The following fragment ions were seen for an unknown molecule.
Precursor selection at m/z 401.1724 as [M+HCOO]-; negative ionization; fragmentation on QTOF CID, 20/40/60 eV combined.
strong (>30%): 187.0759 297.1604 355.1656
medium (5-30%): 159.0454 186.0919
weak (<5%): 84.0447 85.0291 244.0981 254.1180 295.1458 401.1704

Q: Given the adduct [M+HCOO]-, what is the neutral mass? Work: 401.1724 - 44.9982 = 356.1742 Da.
Of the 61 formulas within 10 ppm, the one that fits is C20H24N2O4 (+1.7 ppm, RDBE 10).
Subformula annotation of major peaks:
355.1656 C20H23N2O4-, loss of formic acid from the adduct (CH2O2)
297.1604 C18H21N2O2-, loss of C3H4O4
254.1180 C16H16NO2-, loss of C5H9NO4
187.0759 C12H11O2-, loss of C9H14N2O4
186.0919 C12H12NO-, loss of C9H13NO5
159.0454 C10H7O2-, loss of C11H18N2O4
85.0291 C4H5O2-, loss of C17H20N2O4
Structural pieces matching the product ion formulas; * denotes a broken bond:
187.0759 *Oc1ccc2oc3c(c2c1)CCCC3
Note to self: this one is c1c(OCC(=O)NCCNC(=O)C2CC2)ccc2oc3c(c12)CCCC3, C20H24N2O4.
